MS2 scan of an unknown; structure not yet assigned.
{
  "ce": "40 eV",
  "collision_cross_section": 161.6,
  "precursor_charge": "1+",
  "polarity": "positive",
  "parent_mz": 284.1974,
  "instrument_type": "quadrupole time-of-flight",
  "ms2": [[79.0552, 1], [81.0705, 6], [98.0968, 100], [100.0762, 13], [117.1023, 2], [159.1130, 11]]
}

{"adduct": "[M+H]+", "formula": "C14H25N3O3", "smiles": "CC(=O)NCC1CN(C(=O)C2(N)CCCCC2)CCO1", "name": "N-{[4-(1-aminocyclohexanecarbonyl)morpholin-2-yl]methyl}acetamide"}
